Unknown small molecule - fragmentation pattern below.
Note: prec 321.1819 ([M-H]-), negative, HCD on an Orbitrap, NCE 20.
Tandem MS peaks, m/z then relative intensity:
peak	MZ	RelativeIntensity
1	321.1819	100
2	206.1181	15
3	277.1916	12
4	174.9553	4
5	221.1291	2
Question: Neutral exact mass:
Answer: 322.1893
Question: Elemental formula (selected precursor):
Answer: C17H25N2O4-
Question: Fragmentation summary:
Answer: 277.1916 C16H25N2O2-; 206.1181 C12H16NO2-
Question: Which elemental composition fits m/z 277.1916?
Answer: C16H25N2O2-
Question: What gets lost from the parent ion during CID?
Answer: CO2 (carbon dioxide) to 277.1916
Question: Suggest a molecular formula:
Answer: C17H26N2O4
Question: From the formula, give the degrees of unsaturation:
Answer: 6
Question: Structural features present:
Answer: carboxylic acid; lactam; piperazine; pyrrolidine
Question: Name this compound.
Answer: Perindoprilat Lactam A
Question: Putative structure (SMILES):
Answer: O=C1C(C)N(C(CCC)C(=O)O)C(=O)C2CC3CCCCC3N12
